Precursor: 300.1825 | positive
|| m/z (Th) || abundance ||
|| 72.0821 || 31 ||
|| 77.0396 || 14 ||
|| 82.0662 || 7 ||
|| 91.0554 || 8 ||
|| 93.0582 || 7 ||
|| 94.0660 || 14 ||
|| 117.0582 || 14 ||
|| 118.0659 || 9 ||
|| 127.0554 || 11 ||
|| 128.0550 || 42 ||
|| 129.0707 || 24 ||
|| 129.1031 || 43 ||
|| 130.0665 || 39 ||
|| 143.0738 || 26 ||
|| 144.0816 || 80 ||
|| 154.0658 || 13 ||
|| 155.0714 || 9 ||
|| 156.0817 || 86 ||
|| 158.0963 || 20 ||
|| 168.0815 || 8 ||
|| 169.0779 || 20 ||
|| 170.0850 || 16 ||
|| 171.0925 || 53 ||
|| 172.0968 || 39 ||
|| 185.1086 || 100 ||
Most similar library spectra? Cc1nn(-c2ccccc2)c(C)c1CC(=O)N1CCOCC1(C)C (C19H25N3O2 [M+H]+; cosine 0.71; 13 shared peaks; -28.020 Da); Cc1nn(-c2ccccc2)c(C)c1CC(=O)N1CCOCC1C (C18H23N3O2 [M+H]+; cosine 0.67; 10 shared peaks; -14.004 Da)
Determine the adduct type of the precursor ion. [M+H]+
Candidate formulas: C13H22FN5O2 (-1.8 ppm), C16H21N5O (+2.0 ppm), C16H29NS2 (+3.6 ppm), C13H25N5OS (-9.2 ppm), C9H26N5O4P (+10.0 ppm); 17 CHNOPSFCl formulas within 10 ppm
Give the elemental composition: C16H21N5O
What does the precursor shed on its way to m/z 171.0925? C5H11N3O
Which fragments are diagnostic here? 77.0396 = phenyl
Groups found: amide; tertiary amine; benzene ring
State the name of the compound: 2-{1-phenyl-1H,4H,5H,6H,7H-[1,2,3]triazolo[4,5-c]pyridin-5-yl}-N-(propan-2-yl)acetamide
Structural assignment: CC(C)NC(=O)CN1CCc2c(nnn2-c2ccccc2)C1
Instrument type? Bruker timsTOF Pro 2
Energy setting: 40 eV
CCS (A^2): 180.5
